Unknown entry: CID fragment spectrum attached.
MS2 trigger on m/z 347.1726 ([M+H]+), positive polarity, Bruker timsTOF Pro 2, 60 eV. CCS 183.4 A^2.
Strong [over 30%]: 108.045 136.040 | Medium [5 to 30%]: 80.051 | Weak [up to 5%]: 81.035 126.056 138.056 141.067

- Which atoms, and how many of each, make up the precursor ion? C17H23N4O4+
- Identify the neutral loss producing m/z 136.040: C10H17N3O2
- Deduce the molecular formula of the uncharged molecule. C17H22N4O4
- double_bond_equivalents: 9
- Which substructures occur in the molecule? amide; imide; urea; pyridine; piperidine
- Molecular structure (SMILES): CCCOc1nc(C)ccc1C(=O)N1CCCC2(C1)NC(=O)NC2=O
- Record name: 7-(6-methyl-2-propoxypyridine-3-carbonyl)-1,3,7-triazaspiro[4.5]decane-2,4-dione
